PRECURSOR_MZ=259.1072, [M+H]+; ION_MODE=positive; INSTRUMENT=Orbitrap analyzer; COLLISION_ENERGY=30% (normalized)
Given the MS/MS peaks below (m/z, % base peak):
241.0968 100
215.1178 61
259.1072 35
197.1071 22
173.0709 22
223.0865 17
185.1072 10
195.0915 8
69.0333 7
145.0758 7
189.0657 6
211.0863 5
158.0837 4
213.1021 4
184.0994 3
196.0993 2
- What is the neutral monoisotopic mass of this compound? 258.1004
- Precursor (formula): C14H15N2O3+
- Note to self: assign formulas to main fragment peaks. 241.0968 C14H13N2O2+; 223.0865 C14H11N2O+; 215.1178 C13H15N2O+; 197.1071 C13H13N2+; 195.0915 C13H11N2+; 185.1072 C12H13N2+; 173.0709 C10H9N2O+; 69.0333 C4H5O+
- Ion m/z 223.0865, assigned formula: C14H11N2O+
- Characteristic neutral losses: H2O (water) to 241.0968; H4O2 (two waters) to 223.0865; CO2 (carbon dioxide) to 215.1178
- Which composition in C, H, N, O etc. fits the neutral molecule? C14H14N2O3
- Rings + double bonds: 9
- Groups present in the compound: carboxylic acid, benzene ring, imidazole
- Assigned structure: O=C(O)C1CCOC1c1nccn1-c1ccccc1
